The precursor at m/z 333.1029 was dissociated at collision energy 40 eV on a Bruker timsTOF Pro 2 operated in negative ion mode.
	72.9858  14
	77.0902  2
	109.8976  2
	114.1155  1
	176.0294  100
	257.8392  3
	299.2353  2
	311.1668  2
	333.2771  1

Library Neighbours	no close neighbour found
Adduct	[M-H]-
Candidate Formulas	C15H18N4O3S (+0.6 ppm), C8H24ClN6O2PS (-1.7 ppm), C10H18F4N4O2S (+4.5 ppm), C15H18F4N2S (-7.5 ppm), C18H20FO3P (-9.7 ppm); 76 CHNOPSFCl formulas within 10 ppm
Formula	C15H18N4O3S
Fragments	176.0294 C8H6N3S-
Rdbe	9
Smiles	O=C(NCC1(O)CCOCC1)Nc1nnc(-c2ccccc2)s1
